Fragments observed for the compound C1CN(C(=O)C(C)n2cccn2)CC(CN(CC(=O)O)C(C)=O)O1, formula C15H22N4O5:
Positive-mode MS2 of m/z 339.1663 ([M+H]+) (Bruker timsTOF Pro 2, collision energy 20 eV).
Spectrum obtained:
strong (>30%): 297.1568 [C13H21N4O4+] 339.1669 [C15H23N4O5+]
medium (5-30%): 166.0986 [C8H12N3O+] 251.1509 [C12H19N4O2+] 321.1564 [C15H21N4O4+]
weak (<5%): 114.0558 [C5H8NO2+] 208.1089 [C10H14N3O2+] 222.1250 [C11H16N3O2+] 229.1195 [C10H17N2O4+]
